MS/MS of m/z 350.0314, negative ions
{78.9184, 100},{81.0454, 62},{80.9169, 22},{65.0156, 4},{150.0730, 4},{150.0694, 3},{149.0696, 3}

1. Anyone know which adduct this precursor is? [M-H]-
2. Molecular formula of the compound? C15H15BrFN3O
3. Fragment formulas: 81.0454 C4H5N2-, 78.9184 Br-
4. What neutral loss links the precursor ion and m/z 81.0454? C11H9BrFNO
5. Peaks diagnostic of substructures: 78.9184 = bromide
6. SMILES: Cc1cc(C(=O)NC2CC(c3ccc(F)c(Br)c3)C2)[nH]n1
7. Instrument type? Bruker timsTOF Pro 2
8. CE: 60 eV
9. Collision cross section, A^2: 184.0
